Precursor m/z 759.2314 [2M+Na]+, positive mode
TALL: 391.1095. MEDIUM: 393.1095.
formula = C20H20N2O3S
instrument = Bruker timsTOF Pro 2
collision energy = 60 eV
ccs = 260.0
